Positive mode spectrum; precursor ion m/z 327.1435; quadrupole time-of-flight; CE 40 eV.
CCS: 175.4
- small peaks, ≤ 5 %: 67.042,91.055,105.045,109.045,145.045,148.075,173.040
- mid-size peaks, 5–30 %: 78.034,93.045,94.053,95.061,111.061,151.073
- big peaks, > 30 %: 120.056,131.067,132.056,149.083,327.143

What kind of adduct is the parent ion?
[M+H]+
Candidate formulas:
C12H27ClN4S2 (-1.1 ppm), C15H17F3N4O (+2.4 ppm), C12H24ClFN4OS (+5.8 ppm), C9H20ClFN8O2 (-6.0 ppm), C14H21F3O5 (+6.5 ppm); 46 CHNOPSFCl formulas within 10 ppm
What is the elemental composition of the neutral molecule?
C15H17F3N4O
Which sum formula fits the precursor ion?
C15H18F3N4O+
Annotate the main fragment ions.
132.056 C7H6N3+; 131.067 C7H9F2+; 120.056 C6H6N3+
Contained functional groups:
amide, pyridine, trifluoromethyl
Name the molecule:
N-({[1,2,4]triazolo[4,3-a]pyridin-3-yl}methyl)-3-(trifluoromethyl)cyclohexane-1-carboxamide
Annotation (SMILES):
O=C(NCc1nnc2ccccn12)C1CCCC(C(F)(F)F)C1
